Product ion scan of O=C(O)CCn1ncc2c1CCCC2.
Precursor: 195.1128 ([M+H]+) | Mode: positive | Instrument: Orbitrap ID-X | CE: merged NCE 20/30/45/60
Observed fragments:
m/z       height    assignment
123.0915  100.0     C7H11N2+
195.1127  93.9      C10H15N2O2+
177.1022  32.9      C10H13N2O+
55.0177   16.8      C3H3O+
81.0444   15.4      C4H5N2+
135.0916  11.5      C8H11N2+
93.0444   4.4       C5H5N2+
73.0282   3.4       C3H5O2+
